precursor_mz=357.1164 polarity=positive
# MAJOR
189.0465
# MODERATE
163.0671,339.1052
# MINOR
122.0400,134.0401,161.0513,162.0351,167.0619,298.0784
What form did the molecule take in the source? [M+H]+
Formulas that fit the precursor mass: C18H14F2N4O2 (+1.8 ppm), C7H17ClF4N8O2 (-2.2 ppm), C8H21ClF3N6O2P (-3.6 ppm), C10H22Cl2N8S (+7.3 ppm); 107 CHNOPSFCl formulas within 10 ppm
Give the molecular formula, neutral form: C18H14F2N4O2
Compound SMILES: CC(=O)Nc1cc(NC(=O)c2cnn(-c3ccccc3F)c2)ccc1F
Instrument: Bruker timsTOF Pro 2
CE: 40 eV
Collision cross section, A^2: 186.0
